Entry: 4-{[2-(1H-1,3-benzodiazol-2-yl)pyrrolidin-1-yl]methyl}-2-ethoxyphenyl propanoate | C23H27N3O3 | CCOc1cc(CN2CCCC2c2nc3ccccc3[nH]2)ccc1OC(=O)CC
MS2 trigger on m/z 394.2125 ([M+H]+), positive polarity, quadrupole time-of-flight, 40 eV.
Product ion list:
Intense (>30%):
151.076 [C9H11O2+]
Moderate (5-30%):
123.045
Faint (<5%):
70.065 [C4H8N+]
CCS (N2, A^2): 188.2
